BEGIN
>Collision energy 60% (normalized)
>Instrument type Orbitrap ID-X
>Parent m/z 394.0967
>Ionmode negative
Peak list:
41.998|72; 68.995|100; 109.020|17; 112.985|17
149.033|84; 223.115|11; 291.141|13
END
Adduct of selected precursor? [M+Cl]-
Anyone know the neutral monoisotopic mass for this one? 359.1279
Any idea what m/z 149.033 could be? C5H4F3N2-
What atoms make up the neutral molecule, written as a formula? C16H20F3N3OS
Total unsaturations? 7
Chemical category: Organoheterocyclic compounds > Azoles > Pyrazoles
Elucidated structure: CC(C)CC(C)c1sccc1NC(=O)c1cn(C)nc1C(F)(F)F
Chemical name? Penthiopyrad
